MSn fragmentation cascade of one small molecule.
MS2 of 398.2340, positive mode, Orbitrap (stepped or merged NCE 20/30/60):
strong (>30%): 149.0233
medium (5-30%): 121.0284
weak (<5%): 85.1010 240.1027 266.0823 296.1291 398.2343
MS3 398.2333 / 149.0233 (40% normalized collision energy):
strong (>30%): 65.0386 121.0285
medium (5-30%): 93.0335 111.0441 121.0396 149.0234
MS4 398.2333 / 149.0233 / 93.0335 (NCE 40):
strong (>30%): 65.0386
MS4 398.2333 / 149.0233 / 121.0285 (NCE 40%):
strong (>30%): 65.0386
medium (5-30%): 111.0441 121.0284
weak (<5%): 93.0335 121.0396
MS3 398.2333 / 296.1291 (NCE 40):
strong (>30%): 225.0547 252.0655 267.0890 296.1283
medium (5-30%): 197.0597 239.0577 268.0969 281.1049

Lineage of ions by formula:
C24H32NO4+, minus C16H27NO gives C8H5O3+, minus C2O2 gives C6H5O+
C24H32NO4+, minus C16H27NO gives C8H5O3+, minus CO gives C7H5O2+
C24H32NO4+, minus C6H14O gives C18H18NO3+
1. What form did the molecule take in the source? [M+H]+
2. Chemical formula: C24H31NO4
3. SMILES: CCCCCCOC(=O)c1ccccc1C(=O)c1ccc(N(CC)CC)cc1O
4. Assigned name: Diethylamino hydroxybenzoyl hexyl benzoate
